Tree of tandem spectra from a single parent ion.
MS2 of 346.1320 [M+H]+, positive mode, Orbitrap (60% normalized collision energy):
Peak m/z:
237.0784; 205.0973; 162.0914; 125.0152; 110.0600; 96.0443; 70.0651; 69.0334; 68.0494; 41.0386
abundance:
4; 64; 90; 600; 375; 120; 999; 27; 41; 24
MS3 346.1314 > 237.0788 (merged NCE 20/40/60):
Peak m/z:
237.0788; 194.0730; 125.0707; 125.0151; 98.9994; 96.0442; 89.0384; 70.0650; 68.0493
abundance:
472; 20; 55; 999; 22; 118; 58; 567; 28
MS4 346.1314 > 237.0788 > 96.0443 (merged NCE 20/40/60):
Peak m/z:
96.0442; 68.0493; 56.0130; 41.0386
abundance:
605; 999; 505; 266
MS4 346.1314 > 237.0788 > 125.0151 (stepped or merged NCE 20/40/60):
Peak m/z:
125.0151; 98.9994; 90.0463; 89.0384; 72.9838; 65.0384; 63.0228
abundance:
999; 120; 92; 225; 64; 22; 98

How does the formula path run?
C18H21ClN3O2+ -(C6H7NO)-> C12H14ClN2O+ -(C7H8ClN)-> C5H6NO+
C18H21ClN3O2+ -(C6H7NO)-> C12H14ClN2O+ -(C5H8N2O)-> C7H6Cl+
Formula	C18H20ClN3O2
Smiles	Cc1ccc(OC2CCN(C(=O)NCc3ccc(Cl)cc3)C2)nc1
